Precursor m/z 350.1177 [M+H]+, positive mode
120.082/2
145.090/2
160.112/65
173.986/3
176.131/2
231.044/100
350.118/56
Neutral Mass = 349.1096
Candidate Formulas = C16H19N3O4S (+2.3 ppm), C15H24ClNO4S (-3.0 ppm), C9H19F3N5O4P (-6.5 ppm); 87 CHNOPSFCl formulas within 10 ppm
Formula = C16H19N3O4S
Precursor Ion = C16H20N3O4S+
Fragments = 160.112 C11H14N+
Smiles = CC1CN(C)c2ccccc2CN1C(=O)c1ccc(S(N)(=O)=O)o1
Instrument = Bruker timsTOF Pro 2
Collision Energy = 20 eV
Ccs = 176.5
